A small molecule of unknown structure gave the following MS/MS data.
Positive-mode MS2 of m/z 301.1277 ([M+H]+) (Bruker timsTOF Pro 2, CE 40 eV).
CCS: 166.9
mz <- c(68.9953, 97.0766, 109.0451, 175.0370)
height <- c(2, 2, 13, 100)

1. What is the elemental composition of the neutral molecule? C13H15F3N4O
2. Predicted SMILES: CN(Cc1ccc(OC(F)(F)F)cc1)Cc1cn(C)nn1
